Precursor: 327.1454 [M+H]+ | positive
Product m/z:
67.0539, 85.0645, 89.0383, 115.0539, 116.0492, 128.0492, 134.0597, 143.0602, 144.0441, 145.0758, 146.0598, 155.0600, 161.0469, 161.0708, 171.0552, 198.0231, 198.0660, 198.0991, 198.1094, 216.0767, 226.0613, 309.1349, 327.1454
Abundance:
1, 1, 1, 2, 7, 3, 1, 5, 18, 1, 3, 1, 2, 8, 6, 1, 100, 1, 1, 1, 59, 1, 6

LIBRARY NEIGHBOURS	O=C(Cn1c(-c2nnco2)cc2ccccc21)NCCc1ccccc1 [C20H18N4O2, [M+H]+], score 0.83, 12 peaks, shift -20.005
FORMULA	C17H18N4O3
GROUPS	amide; benzene ring; indole
SMILES	O=C(Cn1c(-c2nnco2)cc2ccccc21)NCC1CCCO1
INSTRUMENT	Orbitrap ID-X
COLLISION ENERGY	stepped or merged NCE 20/30/60
